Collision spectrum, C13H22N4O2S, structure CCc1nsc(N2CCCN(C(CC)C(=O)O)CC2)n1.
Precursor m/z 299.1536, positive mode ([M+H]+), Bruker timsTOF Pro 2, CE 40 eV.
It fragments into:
large at m/z 96.081 [C6H10N+]; 98.097 [C6H12N+]; 115.033 [C4H7N2S+]; 141.048 [C6H9N2S+]; 142.044 [C5H8N3S+]; 156.059 [C6H10N3S+]; 170.075 [C7H12N3S+]; 182.075 [C8H12N3S+]; 196.091 [C9H14N3S+].
medium at m/z 70.065 [C4H8N+]; 84.081 [C5H10N+]; 88.022; 101.017 [C3H5N2S+]; 113.017 [C4H5N2S+]; 116.107 [C6H14NO+]; 127.033 [C5H7N2S+]; 144.103 [C7H14NO2+]; 166.135; 213.117 [C9H17N4S+]; 253.149 [C12H21N4S+].
